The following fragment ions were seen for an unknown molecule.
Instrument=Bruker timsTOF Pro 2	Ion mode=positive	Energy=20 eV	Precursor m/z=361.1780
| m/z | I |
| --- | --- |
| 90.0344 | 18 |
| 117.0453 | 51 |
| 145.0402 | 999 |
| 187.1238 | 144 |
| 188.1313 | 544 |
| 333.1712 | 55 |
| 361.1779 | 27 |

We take [M+H]+, so the intact neutral weighs 361.1780 - 1.0073 = 360.1707 Da.
65 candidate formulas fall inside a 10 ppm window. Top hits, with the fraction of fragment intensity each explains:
C17H21FN6O2 -0.8 ppm, 100%
C12H22ClFN10 +1.6 ppm, 100%
C20H20N6O +2.4 ppm, 100%
Result: C20H20N6O (+2.4 ppm, RDBE 14). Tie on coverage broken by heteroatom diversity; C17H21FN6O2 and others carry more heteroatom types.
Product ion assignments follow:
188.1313 C12H16N2+, loss of C8H5N4O
187.1238 C12H15N2+, loss of C8H6N4O
Fragmentation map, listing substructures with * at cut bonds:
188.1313 *N1CC2CCCCN2c2ccccc21
187.1238 *N1CC2CCCCN2c2ccccc21
Conclusion: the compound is O=C(c1cccc(-n2cnnn2)c1)N1CC2CCCCN2c2ccccc21, formula C20H20N6O.
